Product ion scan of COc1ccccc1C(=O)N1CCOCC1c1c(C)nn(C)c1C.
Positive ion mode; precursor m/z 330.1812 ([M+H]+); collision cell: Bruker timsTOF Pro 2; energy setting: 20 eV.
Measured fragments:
| m/z | rel. int. | ion |
|---|---|---|
| 111.092 | 39 | C6H11N2+ |
| 135.045 | 999 | C8H7O2+ |
| 153.103 | 27 | C8H13N2O+ |
| 178.087 | 173 | C10H12NO2+ |
| 220.097 | 88 | C12H14NO3+ |
| 330.182 | 551 | C18H24N3O3+ |
Ion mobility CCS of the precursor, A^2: 178.8
